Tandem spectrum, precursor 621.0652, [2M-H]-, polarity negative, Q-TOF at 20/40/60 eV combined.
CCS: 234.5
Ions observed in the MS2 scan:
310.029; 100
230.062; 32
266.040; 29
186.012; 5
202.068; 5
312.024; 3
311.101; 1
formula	C14H11ClFNO4
groups	carboxylic acid, amide, benzene ring, furan, aryl fluoride, aryl chloride
smiles	Cc1cc(C(=O)NCc2ccc(C(=O)O)o2)c(Cl)cc1F
